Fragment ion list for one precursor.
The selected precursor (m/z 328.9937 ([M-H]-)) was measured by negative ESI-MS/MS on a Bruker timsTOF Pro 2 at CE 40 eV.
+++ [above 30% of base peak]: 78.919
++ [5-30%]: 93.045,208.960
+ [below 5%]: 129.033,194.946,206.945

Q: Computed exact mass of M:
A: 330.0004
Q: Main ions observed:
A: 208.960 C9H6BrO-, 194.946 C8H4BrO-, 93.045 C5H5N2-, 78.919 Br-
Q: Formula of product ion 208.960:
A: C9H6BrO-
Q: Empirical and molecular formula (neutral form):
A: C15H11BrN2O2
Q: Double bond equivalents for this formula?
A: 11
Q: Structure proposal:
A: O=C(Nc1ccncc1)C1=Cc2cc(Br)ccc2OC1
